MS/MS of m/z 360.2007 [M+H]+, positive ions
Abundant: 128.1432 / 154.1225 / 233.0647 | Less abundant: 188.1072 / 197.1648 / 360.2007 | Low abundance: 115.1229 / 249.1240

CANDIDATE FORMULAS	C16H24F3N5O (+0.4 ppm), C18H28ClF2N3 (-1.6 ppm), C17H29NO7 (-2.7 ppm), C13H26ClN9O (-4.1 ppm), C13H25N7O5 (+4.8 ppm); 23 CHNOPSFCl formulas within 5 ppm
FORMULA	C16H24F3N5O
FRAGMENTS	233.0647 C8H8F3N4O+; 197.1648 C11H21N2O+; 154.1225 C9H16NO+; 128.1432 C8H18N+
SMILES	CC1(C)CCCN(C(=O)NCCNc2nccc(C(F)(F)F)n2)CC1
NAME	4,4-dimethyl-N-(2-{[4-(trifluoromethyl)pyrimidin-2-yl]amino}ethyl)azepane-1-carboxamide
INSTRUMENT	Orbitrap ID-X
COLLISION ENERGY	NCE 20%
